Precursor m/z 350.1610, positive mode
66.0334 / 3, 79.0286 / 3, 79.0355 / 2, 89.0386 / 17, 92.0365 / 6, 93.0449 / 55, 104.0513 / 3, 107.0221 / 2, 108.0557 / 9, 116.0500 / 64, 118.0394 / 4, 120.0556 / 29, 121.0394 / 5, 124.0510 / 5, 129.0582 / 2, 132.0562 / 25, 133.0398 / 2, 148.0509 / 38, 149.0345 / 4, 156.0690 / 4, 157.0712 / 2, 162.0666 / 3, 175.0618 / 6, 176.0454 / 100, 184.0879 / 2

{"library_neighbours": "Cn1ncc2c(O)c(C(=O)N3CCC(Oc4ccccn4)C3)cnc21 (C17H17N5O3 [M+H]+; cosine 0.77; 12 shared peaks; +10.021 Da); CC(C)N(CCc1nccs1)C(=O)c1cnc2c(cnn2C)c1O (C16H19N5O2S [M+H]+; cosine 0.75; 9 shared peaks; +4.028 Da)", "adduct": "[M+H]+", "formula": "C19H19N5O2", "smiles": "c1nn(C)c2ncc(C(=O)N(Cc3ccc(C#N)cc3)C(C)C)c(O)c12", "instrument": "Bruker timsTOF Pro 2", "collision_energy": "60 eV", "ccs": "186.7"}
